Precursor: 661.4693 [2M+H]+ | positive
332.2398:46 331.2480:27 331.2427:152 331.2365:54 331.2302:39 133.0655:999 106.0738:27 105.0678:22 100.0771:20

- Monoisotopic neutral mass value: 330.2307
- Best-fit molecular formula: C20H30N2O2
- What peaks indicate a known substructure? 100.0771 = methylene-morpholinium
- Suggested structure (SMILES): Cc1cccc(C(=O)N2CCC(CCN3CCOCC3)CC2)c1C
- What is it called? 4-{2-[1-(2,3-dimethylbenzoyl)piperidin-4-yl]ethyl}morpholine
- Which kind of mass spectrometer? Bruker timsTOF Pro 2
- Energy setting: 60 eV
- CCS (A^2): 268.0
